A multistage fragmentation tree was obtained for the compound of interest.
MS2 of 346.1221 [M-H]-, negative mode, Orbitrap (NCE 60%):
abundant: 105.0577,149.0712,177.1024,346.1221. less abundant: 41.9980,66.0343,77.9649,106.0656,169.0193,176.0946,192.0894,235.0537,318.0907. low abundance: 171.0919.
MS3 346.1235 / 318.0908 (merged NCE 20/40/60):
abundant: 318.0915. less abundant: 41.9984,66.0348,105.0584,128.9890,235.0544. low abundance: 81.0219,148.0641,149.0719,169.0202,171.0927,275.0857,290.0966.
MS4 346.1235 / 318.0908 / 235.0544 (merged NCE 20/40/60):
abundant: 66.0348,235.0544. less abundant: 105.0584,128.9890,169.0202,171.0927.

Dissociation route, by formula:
C17H20N3O3S-, minus C2H4 gives C15H16N3O3S-, minus C4H5NO gives C11H11N2O2S-
1. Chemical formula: C17H21N3O3S
2. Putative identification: 2-ETHYL-N-(3-METHYLPHENYL)-1-OXO-1H,2H,3H,4H,5H-PYRROLO[1,2-A][1,4]DIAZEPINE-8-SULFONAMIDE
3. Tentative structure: CCN1CCCn2cc(S(=O)(=O)Nc3cccc(C)c3)cc2C1=O
